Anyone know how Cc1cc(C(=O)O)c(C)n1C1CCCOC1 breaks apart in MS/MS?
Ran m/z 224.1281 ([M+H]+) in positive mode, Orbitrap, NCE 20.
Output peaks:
strong (>30%): 180.1384 [C11H18NO+] 224.1281 [C12H18NO3+]
medium (5-30%): 57.0698 [C4H9+] 67.0541 [C5H7+] 85.0647 [C5H9O+] 96.0807 [C6H10N+] 108.0807 [C7H10N+]
weak (<5%): 43.0179 [C2H3O+] 110.0964 [C7H12N+] 130.0860 140.0706 [C7H10NO2+] 162.1278 [C11H16N+] 206.1175 [C12H16NO2+]
